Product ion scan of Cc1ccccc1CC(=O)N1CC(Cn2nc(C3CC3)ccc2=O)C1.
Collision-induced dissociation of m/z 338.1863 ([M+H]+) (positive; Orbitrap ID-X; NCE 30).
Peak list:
70.0648 31 C4H8N+
105.0695 11 C8H9+
110.0478 6 C5H6N2O+
137.0706 17 C7H9N2O+
149.0704 6 C8H9N2O+
177.1021 11 C10H13N2O+
189.1021 100 C11H13N2O+
202.1225 24 C13H16NO+
206.1285 11 C11H16N3O+
207.1127 66
338.1858 41 C20H24N3O2+
